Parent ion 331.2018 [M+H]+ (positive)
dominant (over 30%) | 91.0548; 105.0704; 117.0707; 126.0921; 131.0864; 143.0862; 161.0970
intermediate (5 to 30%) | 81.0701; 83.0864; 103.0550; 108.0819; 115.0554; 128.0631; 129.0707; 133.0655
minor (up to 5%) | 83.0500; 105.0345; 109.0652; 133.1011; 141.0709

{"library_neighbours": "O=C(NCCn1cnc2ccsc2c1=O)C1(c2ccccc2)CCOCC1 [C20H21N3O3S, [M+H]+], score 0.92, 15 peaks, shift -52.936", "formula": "C19H26N2O3", "fragments": "161.0970 C11H13O+; 143.0862 C11H11+; 131.0864 C10H11+; 117.0707 C9H9+; 91.0548 C7H7+", "groups": "amide; benzene ring", "smiles": "NC(=O)C1CCC(NC(=O)C2(c3ccccc3)CCOCC2)CC1", "instrument": "Bruker timsTOF Pro 2", "collision_energy": "40 eV", "ccs": "180.6"}
